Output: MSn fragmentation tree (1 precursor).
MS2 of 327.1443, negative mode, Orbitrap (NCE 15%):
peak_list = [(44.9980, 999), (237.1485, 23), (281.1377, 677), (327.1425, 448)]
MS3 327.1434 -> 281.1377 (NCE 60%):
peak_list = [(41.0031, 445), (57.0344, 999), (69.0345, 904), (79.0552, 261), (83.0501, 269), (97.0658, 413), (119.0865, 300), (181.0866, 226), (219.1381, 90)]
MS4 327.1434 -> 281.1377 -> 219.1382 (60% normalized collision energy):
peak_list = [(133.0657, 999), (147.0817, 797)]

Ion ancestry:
C16H23O7- -(CH2O2)-> C15H21O5- -(CH2O3)-> C14H19O2-
adduct: [M+HCOO]-
formula: C15H22O5
np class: Terpenoids; Sesquiterpenoids; Lactarane sesquiterpenoids
name: Lactarorufin B
smiles: CC1(CO)CC2C(O)C3=C(CC(C)(O)C2C1)C(=O)OC3
